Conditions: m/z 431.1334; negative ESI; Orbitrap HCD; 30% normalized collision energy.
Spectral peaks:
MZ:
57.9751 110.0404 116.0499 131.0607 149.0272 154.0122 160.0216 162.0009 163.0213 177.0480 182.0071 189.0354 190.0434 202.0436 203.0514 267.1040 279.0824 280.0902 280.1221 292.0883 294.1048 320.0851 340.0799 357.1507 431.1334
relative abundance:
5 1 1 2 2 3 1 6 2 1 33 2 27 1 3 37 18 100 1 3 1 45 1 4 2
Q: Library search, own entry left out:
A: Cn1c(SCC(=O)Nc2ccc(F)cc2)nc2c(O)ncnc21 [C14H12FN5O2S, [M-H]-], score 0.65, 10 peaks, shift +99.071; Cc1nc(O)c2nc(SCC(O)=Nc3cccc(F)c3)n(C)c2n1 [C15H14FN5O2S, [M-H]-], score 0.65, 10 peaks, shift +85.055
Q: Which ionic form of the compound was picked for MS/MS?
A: [M-H]-
Q: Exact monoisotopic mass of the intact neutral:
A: 432.1420
Q: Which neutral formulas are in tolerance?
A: C27H20N4S (-0.4 ppm), C16H25N4O8P (-0.7 ppm), C24H21FN4OS (-3.1 ppm), C10H21F5N6O7 (+3.4 ppm); 112 CHNOPSFCl formulas within 5 ppm
Q: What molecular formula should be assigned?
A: C24H21FN4OS
Q: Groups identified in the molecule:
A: amide; thioether; benzene ring; aryl fluoride
Q: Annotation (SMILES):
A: O=C(CSc1nnc(Cc2ccccc2)n1Cc1ccccc1)Nc1ccc(F)cc1
